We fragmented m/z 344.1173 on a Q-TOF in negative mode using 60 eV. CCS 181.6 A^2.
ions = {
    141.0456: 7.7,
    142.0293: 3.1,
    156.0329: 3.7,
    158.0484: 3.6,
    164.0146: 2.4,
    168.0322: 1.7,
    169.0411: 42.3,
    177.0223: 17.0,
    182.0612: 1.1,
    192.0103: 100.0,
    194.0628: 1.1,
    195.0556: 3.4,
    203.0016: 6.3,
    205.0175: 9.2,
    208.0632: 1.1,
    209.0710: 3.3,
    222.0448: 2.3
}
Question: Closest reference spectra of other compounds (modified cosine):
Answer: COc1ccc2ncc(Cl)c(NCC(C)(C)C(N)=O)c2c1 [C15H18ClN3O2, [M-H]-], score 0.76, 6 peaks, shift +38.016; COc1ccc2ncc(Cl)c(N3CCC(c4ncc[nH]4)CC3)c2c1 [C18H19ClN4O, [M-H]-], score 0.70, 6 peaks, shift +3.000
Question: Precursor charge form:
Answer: [M-H]-
Question: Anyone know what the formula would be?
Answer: C18H20ClN3O2
Question: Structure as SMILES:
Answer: COc1ccc2ncc(Cl)c(NCC3CC(=O)N(C4CC4)C3)c2c1
